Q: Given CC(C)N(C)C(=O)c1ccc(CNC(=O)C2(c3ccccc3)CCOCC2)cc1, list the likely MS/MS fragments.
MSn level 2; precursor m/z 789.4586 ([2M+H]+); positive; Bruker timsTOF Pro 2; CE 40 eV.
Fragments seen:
161.0971 4 C11H13O+
190.1224 5 C12H16NO+
207.1498 14 C12H19N2O+
395.2335 100 C24H31N2O3+
Collision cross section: 284.8
